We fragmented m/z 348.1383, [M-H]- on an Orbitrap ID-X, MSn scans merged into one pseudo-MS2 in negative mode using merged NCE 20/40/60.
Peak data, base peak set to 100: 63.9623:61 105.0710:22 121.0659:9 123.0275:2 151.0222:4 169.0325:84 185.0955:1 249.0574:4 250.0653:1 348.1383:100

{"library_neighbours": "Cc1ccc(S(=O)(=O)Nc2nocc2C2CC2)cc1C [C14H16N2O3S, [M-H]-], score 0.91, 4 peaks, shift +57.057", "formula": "C17H23N3O3S", "fragments": "169.0325 C8H9O2S-, 151.0222 C8H7OS-, 105.0710 C8H9-, 63.9623 O2S-", "smiles": "Cc1ccc(C)c(S(=O)(=O)Nc2cnn(CC3CCOCC3)c2)c1"}
